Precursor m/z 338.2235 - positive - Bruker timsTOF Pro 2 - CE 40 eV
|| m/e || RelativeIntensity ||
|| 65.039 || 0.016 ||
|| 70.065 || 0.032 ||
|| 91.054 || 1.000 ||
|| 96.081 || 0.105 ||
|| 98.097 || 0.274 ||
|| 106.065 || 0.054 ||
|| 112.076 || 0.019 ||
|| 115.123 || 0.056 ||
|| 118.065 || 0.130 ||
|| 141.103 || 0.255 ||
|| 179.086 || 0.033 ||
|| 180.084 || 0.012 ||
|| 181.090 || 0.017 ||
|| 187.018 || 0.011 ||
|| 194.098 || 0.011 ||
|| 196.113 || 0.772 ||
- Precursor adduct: [M+H]+
- exact_mass_neutral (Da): 337.2154
- Calculated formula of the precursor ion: C21H28N3O+
- Dominant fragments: 196.113 C14H14N+, 98.097 C6H12N+, 91.054 C7H7+
- Formula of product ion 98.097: C6H12N+
- Determine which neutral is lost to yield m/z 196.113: C7H14N2O
- Hallmark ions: 91.054 = benzyl/tropylium
- What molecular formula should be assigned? C21H27N3O
- RDBE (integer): 10
- functional_groups: amide; tertiary amine; aniline nitrogen; benzene ring; piperidine
- What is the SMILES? CN1CCC(NC(=O)CN(Cc2ccccc2)c2ccccc2)CC1
